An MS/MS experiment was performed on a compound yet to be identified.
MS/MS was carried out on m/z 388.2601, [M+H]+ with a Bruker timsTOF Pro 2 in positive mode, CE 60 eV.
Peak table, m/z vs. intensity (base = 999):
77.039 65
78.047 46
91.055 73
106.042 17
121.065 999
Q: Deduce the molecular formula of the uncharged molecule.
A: C22H33N3O3
Q: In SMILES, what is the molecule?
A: CCCC(=O)N1CCCC1C(=O)N1CCCN(Cc2ccc(OC)cc2)CC1
Q: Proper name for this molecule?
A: 1-(2-{4-[(4-methoxyphenyl)methyl]-1,4-diazepane-1-carbonyl}pyrrolidin-1-yl)butan-1-one
